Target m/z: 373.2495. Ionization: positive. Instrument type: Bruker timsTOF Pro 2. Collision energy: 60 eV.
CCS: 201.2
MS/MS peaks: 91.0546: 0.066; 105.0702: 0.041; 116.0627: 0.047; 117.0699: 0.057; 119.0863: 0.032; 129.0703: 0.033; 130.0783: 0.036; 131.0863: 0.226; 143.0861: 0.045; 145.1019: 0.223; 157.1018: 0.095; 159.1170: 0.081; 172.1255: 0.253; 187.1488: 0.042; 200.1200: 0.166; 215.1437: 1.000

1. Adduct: [M+H]+
2. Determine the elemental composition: C22H32N2O3
3. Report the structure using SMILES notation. C1CC(CNC(=O)c2ccc3c(c2)C(C)(C)CCC3(C)C)(C(N)=O)CCO1
4. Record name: 4-{[(5,5,8,8-tetramethyl-5,6,7,8-tetrahydronaphthalen-2-yl)formamido]methyl}oxane-4-carboxamide
